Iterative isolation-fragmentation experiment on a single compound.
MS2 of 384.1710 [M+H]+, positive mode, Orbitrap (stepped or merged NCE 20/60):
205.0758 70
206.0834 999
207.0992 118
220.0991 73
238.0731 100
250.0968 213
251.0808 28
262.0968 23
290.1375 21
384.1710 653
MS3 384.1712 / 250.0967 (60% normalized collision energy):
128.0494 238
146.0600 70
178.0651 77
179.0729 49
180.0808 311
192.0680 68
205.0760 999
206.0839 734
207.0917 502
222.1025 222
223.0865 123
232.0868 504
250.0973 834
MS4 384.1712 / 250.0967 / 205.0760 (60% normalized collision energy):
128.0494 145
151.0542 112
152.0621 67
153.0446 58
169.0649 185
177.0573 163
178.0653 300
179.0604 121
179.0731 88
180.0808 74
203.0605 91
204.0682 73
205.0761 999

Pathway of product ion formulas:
C24H22N3O2+, minus C9H10O gives C15H12N3O+, minus CH3NO gives C14H9N2+
Question: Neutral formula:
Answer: C24H21N3O2
Question: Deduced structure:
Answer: O=C(NC(CO)Cc1ccccc1)c1cc(-c2ccncc2)nc2ccccc12
